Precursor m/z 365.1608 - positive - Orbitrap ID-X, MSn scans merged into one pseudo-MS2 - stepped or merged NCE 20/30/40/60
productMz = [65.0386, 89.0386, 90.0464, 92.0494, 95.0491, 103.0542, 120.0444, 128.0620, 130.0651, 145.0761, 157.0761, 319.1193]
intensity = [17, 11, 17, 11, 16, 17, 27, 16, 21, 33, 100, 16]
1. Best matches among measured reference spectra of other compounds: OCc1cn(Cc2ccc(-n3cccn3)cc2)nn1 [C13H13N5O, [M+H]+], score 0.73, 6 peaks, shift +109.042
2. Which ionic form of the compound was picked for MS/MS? [M+H]+
3. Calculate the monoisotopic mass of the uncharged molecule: 364.1535
4. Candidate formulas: C20H20N4O3 (0.0 ppm), C15H23F3N4OS (-2.6 ppm), C16H29Cl2F3O (-3.4 ppm); 40 CHNOPSFCl formulas within 5 ppm
5. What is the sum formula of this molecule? C20H20N4O3
6. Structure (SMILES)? CCOC(=O)c1ccc(NC(=O)NCc2ccc(-n3cccn3)cc2)cc1
